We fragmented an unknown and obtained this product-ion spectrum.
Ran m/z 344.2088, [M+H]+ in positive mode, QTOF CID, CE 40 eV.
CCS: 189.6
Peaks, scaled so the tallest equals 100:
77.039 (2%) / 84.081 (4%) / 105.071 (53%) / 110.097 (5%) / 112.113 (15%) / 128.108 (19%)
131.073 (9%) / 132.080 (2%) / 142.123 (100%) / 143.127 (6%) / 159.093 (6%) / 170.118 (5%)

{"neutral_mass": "343.2008", "precursor_ion": "C18H26N5O2+", "fragments": "170.118 C9H16NO2+, 142.123 C8H16NO+, 128.108 C7H14NO+, 112.113 C7H14N+, 110.097 C7H12N+, 105.071 C8H9+, 84.081 C5H10N+", "diagnostic_ions": "77.039 = phenyl", "formula": "C18H25N5O2", "rdbe": "9", "groups": "amide, benzene ring, morpholine", "smiles": "Cc1ccc(Cc2nnn(CC(=O)N3CC(C)OC(C)(C)C3)n2)cc1"}
